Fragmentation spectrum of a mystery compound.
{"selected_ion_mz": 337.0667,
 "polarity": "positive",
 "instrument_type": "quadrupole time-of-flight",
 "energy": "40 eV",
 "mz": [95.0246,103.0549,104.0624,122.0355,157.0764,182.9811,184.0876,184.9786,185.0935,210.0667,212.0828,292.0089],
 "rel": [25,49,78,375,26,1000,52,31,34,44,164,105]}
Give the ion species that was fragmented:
[M+H]+
Neutral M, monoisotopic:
336.0586
Which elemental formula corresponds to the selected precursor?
C14H18BrN4O+
Empirical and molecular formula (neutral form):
C14H17BrN4O
Sum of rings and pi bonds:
8
Substructure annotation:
amide, benzene ring, pyrazole, aryl bromide
Which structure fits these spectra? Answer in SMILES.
Cc1cccc(CNc2[nH]ncc2C(=O)N(C)C)c1Br
